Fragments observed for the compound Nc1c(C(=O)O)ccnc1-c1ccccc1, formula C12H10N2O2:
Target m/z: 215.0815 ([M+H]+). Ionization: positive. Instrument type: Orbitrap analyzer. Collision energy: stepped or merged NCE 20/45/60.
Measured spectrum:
93.044 8
115.054 14
127.054 7
142.065 9
144.081 6
145.064 7
154.065 9
155.060 4
168.068 13
169.076 34
171.092 17
197.071 12
215.081 100
